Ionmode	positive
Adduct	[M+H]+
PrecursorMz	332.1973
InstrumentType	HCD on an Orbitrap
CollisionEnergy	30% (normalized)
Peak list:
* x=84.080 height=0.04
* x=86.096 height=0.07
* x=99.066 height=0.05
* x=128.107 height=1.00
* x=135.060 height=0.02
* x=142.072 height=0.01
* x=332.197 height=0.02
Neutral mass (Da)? 331.1896. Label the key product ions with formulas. 128.107 C7H14NO+; 86.096 C5H12N+; 84.080 C5H10N+. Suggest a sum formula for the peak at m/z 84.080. C5H10N+. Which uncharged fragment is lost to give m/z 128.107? C11H12N2O2. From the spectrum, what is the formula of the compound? C18H25N3O3. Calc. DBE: 8. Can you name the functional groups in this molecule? amide; lactam; tertiary amine; benzene ring. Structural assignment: CC1CN(CC(=O)Nc2ccccc2N2CCCC2=O)CCCO1. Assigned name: 2-(2-methyl-1,4-oxazepan-4-yl)-N-[2-(2-oxopyrrolidin-1-yl)phenyl]acetamide.
